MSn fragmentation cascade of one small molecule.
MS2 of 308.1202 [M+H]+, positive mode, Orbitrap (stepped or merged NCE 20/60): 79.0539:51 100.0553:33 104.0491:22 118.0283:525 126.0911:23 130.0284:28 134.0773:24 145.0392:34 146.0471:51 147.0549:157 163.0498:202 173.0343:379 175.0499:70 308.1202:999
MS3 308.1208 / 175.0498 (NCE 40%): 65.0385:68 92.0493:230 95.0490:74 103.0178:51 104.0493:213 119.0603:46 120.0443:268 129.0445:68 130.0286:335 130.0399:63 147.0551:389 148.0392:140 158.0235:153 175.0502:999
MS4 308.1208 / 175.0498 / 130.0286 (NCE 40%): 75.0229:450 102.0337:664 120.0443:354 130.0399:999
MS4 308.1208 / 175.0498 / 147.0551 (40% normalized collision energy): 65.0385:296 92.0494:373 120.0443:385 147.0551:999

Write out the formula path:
C15H16F2N3O2+, minus C6H9F2N gives C9H7N2O2+, minus CH3NO gives C8H4NO+
C15H16F2N3O2+, minus C6H9F2N gives C9H7N2O2+, minus CO gives C8H7N2O+
- Give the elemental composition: C15H15F2N3O2
- Please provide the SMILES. O=C(c1ccc2c(=O)[nH]cnc2c1)N1CCC(C(F)F)CC1
